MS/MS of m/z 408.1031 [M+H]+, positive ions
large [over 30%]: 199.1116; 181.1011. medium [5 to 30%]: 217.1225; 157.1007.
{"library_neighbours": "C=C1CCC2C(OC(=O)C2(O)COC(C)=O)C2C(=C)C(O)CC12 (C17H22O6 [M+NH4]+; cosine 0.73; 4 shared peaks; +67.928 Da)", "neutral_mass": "407.0958", "candidate_formulas": "C20H22ClNO4S (0.0 ppm), C13H21F4N3O3S2 (-0.5 ppm), C12H21Cl2F6N3O (-1.9 ppm), C10H23ClN5O8P (-3.6 ppm), C13H13N9O7 (+5.0 ppm); 91 CHNOPSFCl formulas within 5 ppm", "formula": "C20H22ClNO4S", "fragments": "217.1225 C14H17O2+, 199.1116 C14H15O+, 181.1011 C14H13+, 157.1007 C12H13+", "smiles": "Clc1ccc(S(=O)(=O)NC2CCc3c(ccc(C)c3CCC(=O)O)C2)cc1", "name": "terutroban", "instrument": "Orbitrap ID-X", "collision_energy": "20% (normalized)"}
